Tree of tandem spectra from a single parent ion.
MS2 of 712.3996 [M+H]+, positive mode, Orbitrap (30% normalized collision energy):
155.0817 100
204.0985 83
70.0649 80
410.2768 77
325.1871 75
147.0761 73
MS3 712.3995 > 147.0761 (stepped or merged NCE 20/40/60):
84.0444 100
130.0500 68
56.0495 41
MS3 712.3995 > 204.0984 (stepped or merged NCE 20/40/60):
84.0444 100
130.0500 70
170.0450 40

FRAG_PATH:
C31H54N9O10+ -(C26H43N7O7)-> C5H11N2O3+
C31H54N9O10+ -(C24H40N6O6)-> C7H14N3O4+
What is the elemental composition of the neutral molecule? C31H53N9O10
SMILES: CCC(C)C(NC(=O)CNC(=O)C(CC(C)C)NC(=O)C1CCCN1C(=O)CN)C(=O)NC(C)C(=O)NCC(=O)NC(CCC(N)=O)C(=O)O
What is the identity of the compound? Gplgiagq
